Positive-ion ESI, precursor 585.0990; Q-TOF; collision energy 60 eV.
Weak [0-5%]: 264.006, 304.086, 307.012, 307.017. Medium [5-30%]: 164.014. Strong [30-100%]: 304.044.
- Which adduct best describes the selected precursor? [2M+Na]+
- Exact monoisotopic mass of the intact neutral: 281.0544
- Formula: C13H15NO2S2
- What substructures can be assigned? amide, alcohol, thiophene
- Putative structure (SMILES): Cc1cscc1C(=O)NC(CCO)c1cccs1
- Common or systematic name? N-[3-hydroxy-1-(thiophen-2-yl)propyl]-4-methylthiophene-3-carboxamide
